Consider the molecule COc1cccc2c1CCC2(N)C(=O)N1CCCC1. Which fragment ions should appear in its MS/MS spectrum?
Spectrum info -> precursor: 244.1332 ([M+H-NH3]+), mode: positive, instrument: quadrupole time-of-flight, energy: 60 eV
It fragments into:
W ≤ 5 %: m/z 104.062 [C8H8+], 103.054 [C8H7+]
M 5–30 %: m/z 131.050 [C9H7O+], 102.047 [C8H6+], 91.054 [C7H7+], 89.039 [C7H5+]
S > 30 %: m/z 115.054 [C9H7+]
